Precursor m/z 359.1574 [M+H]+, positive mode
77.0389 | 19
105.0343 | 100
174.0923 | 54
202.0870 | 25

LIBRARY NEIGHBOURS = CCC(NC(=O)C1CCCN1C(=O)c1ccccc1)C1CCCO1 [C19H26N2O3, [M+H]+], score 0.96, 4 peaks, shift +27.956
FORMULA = C20H20F2N2O2
GROUPS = amide, benzene ring, pyrrolidine, aryl fluoride
SMILES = O=C(NCCc1c(F)cccc1F)C1CCCN1C(=O)c1ccccc1
INSTRUMENT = Bruker timsTOF Pro 2
COLLISION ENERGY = 20/40/60 eV combined
CCS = 180.3
